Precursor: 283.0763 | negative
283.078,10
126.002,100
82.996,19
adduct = [M-H]-
formula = C12H16N2O4S
precursor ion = C12H15N2O4S-
smiles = O1CCC(CNC(=O)c2cc(C(N)=O)cs2)(OC)C1
instrument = Bruker timsTOF Pro 2
collision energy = 20/40/60 eV combined
ccs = 167.8
